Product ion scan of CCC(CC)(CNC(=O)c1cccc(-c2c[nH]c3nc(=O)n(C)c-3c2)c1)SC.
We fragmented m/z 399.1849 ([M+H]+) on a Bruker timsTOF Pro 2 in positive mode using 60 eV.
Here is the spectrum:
> 30 %: 224.0830 [C13H10N3O+] 225.0906
5–30 %: 252.0797 269.1041 [C14H13N4O2+] 337.1679 351.1834
≤ 5 %: 196.0878 [C12H10N3+] 209.0593 210.0665 [C12H8N3O+] 251.0938 [C14H11N4O+] 278.1298 281.1050 [C15H13N4O2+] 293.1036 307.1196
Collision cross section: 215.5
